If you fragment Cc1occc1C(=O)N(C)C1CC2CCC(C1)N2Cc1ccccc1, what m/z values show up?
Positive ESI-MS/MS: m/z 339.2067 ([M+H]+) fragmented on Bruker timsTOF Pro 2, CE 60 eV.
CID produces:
91.054:100% C7H7+
109.029:40% C6H5O2+
77.038:7% C6H5+
65.038:4% C5H5+
93.070:2% C7H9+
CCS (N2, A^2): 185.9
